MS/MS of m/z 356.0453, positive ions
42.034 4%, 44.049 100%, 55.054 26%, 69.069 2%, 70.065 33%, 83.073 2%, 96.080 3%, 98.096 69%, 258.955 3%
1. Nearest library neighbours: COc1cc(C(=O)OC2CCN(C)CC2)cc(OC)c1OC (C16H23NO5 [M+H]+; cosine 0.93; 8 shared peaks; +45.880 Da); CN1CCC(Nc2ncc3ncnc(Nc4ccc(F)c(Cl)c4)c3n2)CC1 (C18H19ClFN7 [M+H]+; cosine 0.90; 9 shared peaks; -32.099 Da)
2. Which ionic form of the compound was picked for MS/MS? [M+H]+
3. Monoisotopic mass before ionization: 355.0378
4. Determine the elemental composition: C16H15Cl2NO4
5. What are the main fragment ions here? 98.096 C6H12N+, 70.065 C4H8N+, 44.049 C2H6N+
6. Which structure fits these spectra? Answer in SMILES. C1CC(OC(=O)c2cc3cc(Cl)cc(Cl)c3oc2=O)CCN1C
7. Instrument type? Orbitrap ID-X
8. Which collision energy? NCE 60%
